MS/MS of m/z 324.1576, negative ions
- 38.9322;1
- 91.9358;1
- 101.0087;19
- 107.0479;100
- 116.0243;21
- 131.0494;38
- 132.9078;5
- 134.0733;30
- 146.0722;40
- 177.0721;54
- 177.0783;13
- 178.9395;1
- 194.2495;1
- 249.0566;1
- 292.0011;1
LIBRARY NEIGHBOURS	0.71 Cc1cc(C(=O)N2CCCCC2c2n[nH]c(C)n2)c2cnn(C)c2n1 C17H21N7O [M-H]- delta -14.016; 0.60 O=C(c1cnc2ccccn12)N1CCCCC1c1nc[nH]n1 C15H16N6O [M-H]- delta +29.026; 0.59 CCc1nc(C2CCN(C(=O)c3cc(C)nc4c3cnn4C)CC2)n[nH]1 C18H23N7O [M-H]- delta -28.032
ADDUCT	[M-H]-
CANDIDATE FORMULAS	C16H19N7O (-0.7 ppm), C14H29FNO2PS (+2.5 ppm), C14H24N5O2P (-5.8 ppm), C14H26F2NO3P (+9.3 ppm); 31 CHNOPSFCl formulas within 10 ppm
FORMULA	C16H19N7O
FRAGMENTS	177.0783 C8H9N4O-; 146.0722 C8H8N3-; 134.0733 C7H8N3-
SMILES	Cc1cc(C(=O)N2CCCCC2c2nc[nH]n2)c2cnn(C)c2n1
INSTRUMENT	Bruker timsTOF Pro 2
COLLISION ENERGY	60 eV
CCS	190.5
